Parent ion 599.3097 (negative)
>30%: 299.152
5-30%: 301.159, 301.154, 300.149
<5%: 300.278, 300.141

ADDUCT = [2M-H]-
FORMULA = C16H20N4O2
PRECURSOR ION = C32H39N8O4-
FRAGMENTS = 299.152 C16H19N4O2-
INSTRUMENT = Bruker timsTOF Pro 2
COLLISION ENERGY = 40 eV
CCS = 244.2
